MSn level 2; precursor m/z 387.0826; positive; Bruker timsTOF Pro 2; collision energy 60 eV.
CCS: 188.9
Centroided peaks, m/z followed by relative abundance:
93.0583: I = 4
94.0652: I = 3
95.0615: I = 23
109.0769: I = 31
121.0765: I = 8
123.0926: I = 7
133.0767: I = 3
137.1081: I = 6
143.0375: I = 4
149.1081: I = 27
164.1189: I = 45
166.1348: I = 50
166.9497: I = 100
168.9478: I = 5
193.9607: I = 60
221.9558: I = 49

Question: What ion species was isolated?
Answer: [M+H]+
Question: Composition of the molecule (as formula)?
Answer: C18H19BrN4O
Question: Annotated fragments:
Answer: 221.9558 C9H5BrNO+; 193.9607 C8H5BrN+; 166.1348 C9H16N3+
Question: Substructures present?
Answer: amide, benzene ring, indole, piperidine, pyrazole, aryl bromide
Question: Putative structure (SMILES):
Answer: Cc1cc(C2CCN(C(=O)c3cc4ccc(Br)cc4[nH]3)CC2)[nH]n1
Question: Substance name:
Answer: 6-bromo-2-[4-(3-methyl-1H-pyrazol-5-yl)piperidine-1-carbonyl]-1H-indole
